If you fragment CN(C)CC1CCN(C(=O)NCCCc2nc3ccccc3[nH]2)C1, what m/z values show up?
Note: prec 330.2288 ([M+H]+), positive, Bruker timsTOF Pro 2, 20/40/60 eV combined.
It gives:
202.0982;1000(C11H12N3O+) 159.0923;507(C10H11N2+) 129.1392;387(C7H17N2+) 330.2289;112(C18H28N5O+)
131.0610;106(C8H7N2+) 84.0810;61(C5H10N+) 132.0679;54(C8H8N2+) 92.0495;33(C6H6N+)
Ion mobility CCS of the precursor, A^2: 188.8
